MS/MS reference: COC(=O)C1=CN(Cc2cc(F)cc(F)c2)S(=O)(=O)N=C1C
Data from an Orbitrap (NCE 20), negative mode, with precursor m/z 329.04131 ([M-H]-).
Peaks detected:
- big peaks (> 30 %): 329.04120
- mid-size peaks (5–30 %): 138.04300 113.02036 265.07922 233.05276 202.00493 200.99724
- small peaks (≤ 5 %): 205.05759 109.99123
